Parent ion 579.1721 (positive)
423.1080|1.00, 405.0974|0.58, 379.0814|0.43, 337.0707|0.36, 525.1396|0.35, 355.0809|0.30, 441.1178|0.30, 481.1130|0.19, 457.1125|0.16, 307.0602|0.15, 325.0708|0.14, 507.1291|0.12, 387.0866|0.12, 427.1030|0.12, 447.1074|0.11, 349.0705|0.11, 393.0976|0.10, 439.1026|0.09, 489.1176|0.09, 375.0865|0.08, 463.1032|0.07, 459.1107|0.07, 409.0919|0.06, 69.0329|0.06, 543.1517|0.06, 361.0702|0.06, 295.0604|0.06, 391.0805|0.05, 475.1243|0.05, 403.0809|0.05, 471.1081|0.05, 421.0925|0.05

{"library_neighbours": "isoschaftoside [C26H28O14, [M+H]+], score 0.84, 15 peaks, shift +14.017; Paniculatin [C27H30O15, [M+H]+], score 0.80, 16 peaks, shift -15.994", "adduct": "[M+H]+", "formula": "C27H30O14", "fragments": "525.1396 C27H25O11+; 423.1080 C23H19O8+; 405.0974 C23H17O7+; 379.0814 C21H15O7+; 337.0707 C19H13O6+", "class": "Flavonoids", "np_class": "Shikimates and Phenylpropanoids / Flavonoids", "smiles": "c1cc(O)ccc1-c1cc(=O)c2c(O)c(C3OC(C)C(O)C(O)C3O)c(O)c(C3OC(CO)C(O)C(O)C3O)c2o1", "name": "Isoviolanthin", "reported_from": "Angiopteris evecta", "instrument": "Orbitrap ID-X", "collision_energy": "30% (normalized)"}
